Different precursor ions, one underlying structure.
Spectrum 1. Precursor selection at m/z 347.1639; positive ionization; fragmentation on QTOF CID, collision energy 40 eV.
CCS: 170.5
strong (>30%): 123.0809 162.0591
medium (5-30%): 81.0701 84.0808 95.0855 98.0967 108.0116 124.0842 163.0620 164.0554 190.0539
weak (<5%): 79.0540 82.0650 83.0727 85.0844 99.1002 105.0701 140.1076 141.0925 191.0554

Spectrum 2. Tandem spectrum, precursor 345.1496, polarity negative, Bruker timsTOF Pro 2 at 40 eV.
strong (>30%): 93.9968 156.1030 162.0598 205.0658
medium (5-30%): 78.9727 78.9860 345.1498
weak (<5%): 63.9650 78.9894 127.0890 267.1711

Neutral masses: 346.1566 from 347.1639 as [M+H]+; 346.1569 from 345.1496 as [M-H]-.
Question: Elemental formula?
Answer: C15H26N2O5S
Question: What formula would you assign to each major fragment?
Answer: from the [M-H]- precursor, 162.0598 C6H12NO2S-; 156.1030 C8H14NO2-; 93.9968 CH4NO2S-; 78.9860 CH3O2S-; 78.9727 HNO2S-
Question: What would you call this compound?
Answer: 2-[1-(1-methanesulfonylpiperidine-4-amido)cyclohexyl]acetic acid
Question: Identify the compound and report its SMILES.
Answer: C1(CC(=O)O)(NC(=O)C2CCN(S(C)(=O)=O)CC2)CCCCC1
